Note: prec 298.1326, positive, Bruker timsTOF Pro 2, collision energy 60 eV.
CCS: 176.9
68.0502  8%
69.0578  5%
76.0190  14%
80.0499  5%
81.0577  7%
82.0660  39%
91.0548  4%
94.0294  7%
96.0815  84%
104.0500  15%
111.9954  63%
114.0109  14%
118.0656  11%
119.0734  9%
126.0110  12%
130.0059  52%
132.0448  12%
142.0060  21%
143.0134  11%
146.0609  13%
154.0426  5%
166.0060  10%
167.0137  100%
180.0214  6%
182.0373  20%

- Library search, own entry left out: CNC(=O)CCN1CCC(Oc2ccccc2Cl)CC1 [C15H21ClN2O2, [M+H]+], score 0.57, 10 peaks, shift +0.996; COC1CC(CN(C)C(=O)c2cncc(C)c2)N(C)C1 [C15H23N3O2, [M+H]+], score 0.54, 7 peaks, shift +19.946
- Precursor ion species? [M+H]+
- neutral_monoisotopic_mass: 297.1244
- Give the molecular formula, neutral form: C14H20ClN3O2
- Rings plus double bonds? 6
- Structure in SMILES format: C1CC(Oc2cncc(Cl)c2)CCN1CC(=O)N(C)C
